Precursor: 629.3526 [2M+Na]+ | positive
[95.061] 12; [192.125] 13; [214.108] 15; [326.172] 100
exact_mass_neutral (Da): 303.1808
What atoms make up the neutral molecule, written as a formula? C14H21N7O
Enter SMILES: CC(C)c1nc(C2CCCN2Cc2nnnn2C2CC2)no1
Instrument: Bruker timsTOF Pro 2
Collision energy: 40 eV
CCS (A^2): 240.1
